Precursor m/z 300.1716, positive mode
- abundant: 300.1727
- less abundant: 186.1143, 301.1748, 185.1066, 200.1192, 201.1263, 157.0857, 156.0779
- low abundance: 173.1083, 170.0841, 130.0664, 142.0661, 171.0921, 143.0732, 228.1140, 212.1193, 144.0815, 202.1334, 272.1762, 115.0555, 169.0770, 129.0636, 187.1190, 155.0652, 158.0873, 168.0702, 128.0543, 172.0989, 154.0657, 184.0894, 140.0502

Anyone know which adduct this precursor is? [M+H]+
Formula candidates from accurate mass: C10H21N9S (+0.9 ppm), C17H21N3O2 (+3.2 ppm), C12H27FNO4P (-6.2 ppm), C12H21F4N3O (+7.5 ppm); 22 CHNOPSFCl formulas within 10 ppm
Proposed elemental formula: C17H21N3O2
What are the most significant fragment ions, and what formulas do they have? 200.1192 C12H14N3+, 186.1143 C12H14N2+, 185.1066 C12H13N2+, 173.1083 C11H13N2+, 170.0841 C11H10N2+
How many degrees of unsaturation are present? 9
Proposed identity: N-{[2-(dimethylamino)quinolin-4-yl]methyl}oxolane-2-carboxamide
Compound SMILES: CN(C)c1cc(CNC(=O)C2CCCO2)c2ccccc2n1
MS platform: Bruker timsTOF Pro 2
Energy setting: 20/40/60 eV combined
CCS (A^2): 174.9
